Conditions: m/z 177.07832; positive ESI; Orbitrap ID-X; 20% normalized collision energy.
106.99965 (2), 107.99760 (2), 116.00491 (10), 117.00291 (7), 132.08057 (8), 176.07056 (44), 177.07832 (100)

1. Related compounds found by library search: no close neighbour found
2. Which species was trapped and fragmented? [M]+
3. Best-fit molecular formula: C10H11NO2
4. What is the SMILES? c1cc2c(cc1C(=O)O)N(C)CC2
